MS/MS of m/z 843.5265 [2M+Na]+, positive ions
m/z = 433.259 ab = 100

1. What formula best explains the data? C24H34N4O2
2. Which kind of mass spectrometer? Bruker timsTOF Pro 2
3. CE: 60 eV
4. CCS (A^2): 278.1
